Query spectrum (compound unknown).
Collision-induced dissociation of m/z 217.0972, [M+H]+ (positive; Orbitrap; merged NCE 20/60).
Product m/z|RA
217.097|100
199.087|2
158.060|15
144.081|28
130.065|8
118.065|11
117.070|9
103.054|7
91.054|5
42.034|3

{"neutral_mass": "216.0899", "formula": "C12H12N2O2", "groups": "carboxylic acid; benzene ring; imidazole", "smiles": "O=C(O)c1nc(-c2cccc(C)c2)[nH]c1C"}
